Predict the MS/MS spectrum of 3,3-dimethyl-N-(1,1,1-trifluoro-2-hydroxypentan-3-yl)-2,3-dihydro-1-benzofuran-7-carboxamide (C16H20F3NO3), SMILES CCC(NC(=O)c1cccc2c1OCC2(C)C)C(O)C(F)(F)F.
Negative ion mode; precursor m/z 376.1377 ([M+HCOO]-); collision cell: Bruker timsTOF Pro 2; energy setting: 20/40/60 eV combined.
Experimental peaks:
{173.0807, 19}
{225.1093, 2}
{253.0914, 2}
{260.1236, 59}
{260.1311, 80}
{260.9970, 8}
{330.1324, 100}
CCS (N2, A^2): 191.9
